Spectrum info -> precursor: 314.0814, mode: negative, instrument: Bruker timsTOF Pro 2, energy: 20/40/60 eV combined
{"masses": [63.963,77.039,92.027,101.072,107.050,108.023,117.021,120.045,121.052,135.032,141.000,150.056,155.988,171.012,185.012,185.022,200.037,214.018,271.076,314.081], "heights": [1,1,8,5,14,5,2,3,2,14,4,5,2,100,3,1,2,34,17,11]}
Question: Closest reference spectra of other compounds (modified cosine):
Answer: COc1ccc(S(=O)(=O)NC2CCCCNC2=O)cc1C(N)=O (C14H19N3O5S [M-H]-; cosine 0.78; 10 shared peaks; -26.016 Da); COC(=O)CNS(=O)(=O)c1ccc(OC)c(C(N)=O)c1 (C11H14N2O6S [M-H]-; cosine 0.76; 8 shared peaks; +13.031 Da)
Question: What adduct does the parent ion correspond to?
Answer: [M-H]-
Question: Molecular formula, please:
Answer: C12H17N3O5S
Question: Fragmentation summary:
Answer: 271.076 C11H15N2O4S-; 214.018 C8H8NO4S-; 171.012 C7H7O3S-
Question: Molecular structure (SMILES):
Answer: CNC(=O)CN(C)S(=O)(=O)c1ccc(OC)c(C(N)=O)c1
